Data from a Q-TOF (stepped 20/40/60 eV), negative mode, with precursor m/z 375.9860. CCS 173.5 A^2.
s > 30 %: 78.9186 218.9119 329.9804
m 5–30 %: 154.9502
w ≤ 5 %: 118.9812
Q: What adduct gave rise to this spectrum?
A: [M+HCOO]-
Q: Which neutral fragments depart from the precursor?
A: CH2O2 (formic acid from the adduct) to 329.9804
Q: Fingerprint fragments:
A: 78.9186 = bromide
Q: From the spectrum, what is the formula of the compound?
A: C12H14BrNO3S
Q: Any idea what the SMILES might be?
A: O=C(CCS(=O)(=O)c1cccc(Br)c1)NC1CC1
